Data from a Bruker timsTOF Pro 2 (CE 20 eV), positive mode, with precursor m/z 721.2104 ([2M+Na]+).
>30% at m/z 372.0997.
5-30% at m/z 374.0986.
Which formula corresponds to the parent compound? C16H19N3O4S. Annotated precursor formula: C32H38N6NaO8S2+.
